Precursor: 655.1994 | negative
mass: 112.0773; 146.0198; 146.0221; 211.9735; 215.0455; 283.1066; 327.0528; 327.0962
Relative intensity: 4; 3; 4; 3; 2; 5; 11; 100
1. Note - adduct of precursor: [2M-H]-
2. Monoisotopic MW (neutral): 328.1035
3. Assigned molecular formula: C15H15F3N2O3
4. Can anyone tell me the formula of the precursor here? C30H29F6N4O6-
5. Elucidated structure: O=C(NC1CC2CC(C(=O)O)CC21)c1cc(C(F)(F)F)ccn1
6. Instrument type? Bruker timsTOF Pro 2
7. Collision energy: 40 eV
8. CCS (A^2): 242.5
